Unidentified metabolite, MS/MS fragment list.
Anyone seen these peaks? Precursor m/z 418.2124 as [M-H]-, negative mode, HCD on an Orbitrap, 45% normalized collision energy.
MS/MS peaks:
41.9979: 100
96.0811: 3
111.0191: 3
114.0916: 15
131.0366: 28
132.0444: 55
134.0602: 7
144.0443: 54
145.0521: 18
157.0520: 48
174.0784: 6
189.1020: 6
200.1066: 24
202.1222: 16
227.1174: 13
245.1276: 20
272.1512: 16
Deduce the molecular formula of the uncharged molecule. C25H29N3O3. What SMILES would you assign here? c1(CCNC(=O)C(CC(C)C)N2Cc3ccccc3C2=O)c[nH]c2ccc(OC)cc12. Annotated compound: EiM08-27871.
